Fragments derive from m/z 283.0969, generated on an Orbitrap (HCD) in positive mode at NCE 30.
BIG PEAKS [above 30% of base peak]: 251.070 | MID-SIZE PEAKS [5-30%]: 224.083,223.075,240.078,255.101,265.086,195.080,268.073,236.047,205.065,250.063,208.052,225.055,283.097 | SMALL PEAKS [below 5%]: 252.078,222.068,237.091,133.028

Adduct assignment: [M+H-H2O]+. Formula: C17H16O5. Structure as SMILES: COc1cccc(C(O)C2OC(=O)c3ccccc32)c1OC. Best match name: 3-[(2,3-dimethoxyphenyl)(hydroxy)methyl]-2-benzofuran-1(3H)-one.
